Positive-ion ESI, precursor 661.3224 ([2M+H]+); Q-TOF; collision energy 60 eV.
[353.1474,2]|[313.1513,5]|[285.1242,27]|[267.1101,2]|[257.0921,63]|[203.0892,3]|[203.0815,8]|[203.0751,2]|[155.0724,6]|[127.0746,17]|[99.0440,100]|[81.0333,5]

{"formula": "C18H22N2O4", "fragments": "285.1242 C16H17N2O3+, 257.0921 C14H13N2O3+, 99.0440 C5H7O2+", "smiles": "CCOC(=O)C1(C(=O)Nc2cccc(N3CCCC3=O)c2)CCC1", "name": "ethyl 1-{[3-(2-oxopyrrolidin-1-yl)phenyl]carbamoyl}cyclobutane-1-carboxylate"}
